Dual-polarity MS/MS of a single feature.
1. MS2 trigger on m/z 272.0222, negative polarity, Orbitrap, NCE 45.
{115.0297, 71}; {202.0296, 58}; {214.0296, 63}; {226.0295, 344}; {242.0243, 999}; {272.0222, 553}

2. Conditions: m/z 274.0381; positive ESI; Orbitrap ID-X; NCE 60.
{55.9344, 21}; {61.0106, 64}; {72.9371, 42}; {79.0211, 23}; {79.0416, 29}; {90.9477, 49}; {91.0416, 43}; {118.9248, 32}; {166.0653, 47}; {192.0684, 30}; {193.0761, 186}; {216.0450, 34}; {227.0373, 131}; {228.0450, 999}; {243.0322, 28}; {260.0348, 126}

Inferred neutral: 273.0295 from 272.0222 as [M-H]-, 273.0308 from 274.0381 as [M+H]+
Q: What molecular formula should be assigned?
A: C13H8ClN3O2
Q: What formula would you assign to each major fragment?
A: from the [M-H]- precursor, 242.0243 C13H7ClN2O-; 226.0295 C13H7ClN2-; 115.0297 C7H3N2-
Q: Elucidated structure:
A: O=[N+]([O-])c1ccc2nc(-c3ccc(Cl)cc3)[nH]c2c1
